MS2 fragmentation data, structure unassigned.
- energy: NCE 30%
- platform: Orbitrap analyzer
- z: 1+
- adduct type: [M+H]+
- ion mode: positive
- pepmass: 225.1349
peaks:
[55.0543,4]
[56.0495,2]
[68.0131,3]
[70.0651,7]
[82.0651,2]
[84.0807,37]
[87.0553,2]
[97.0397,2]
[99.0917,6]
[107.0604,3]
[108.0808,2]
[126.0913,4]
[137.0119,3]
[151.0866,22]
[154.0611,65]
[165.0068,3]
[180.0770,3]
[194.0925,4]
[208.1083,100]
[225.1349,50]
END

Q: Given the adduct [M+H]+, what is the neutral mass? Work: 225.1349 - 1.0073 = 224.1276 Da.
There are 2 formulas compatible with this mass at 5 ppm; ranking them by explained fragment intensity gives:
C10H16N4O2 +1.3 ppm, 98%
C7H17FN4O3 -3.8 ppm, 21%
Fragments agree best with C10H16N4O2, which has 5 rings plus double bonds and a +1.3 ppm error.
Reading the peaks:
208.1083 C10H14N3O2+, loss of ammonia (H3N)
194.0925 C9H12N3O2+, loss of CH5N
154.0611 C6H8N3O2+, loss of C4H9N
99.0917 C5H11N2+, loss of C5H6N2O2
84.0807 C5H10N+, loss of C5H7N3O2; tetrahydropyridinium (piperidine type)
70.0651 C4H8N+, loss of C6H9N3O2
55.0543 C4H7+, loss of C6H10N4O2
Observed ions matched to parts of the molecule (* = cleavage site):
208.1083 *C1CCN(c2cc(=O)n(C)c(=O)[nH]2)CC1
99.0917 *N1CCC(N)CC1
Candidate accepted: Cn1c(=O)cc(N2CCC(N)CC2)[nH]c1=O, C10H16N4O2.
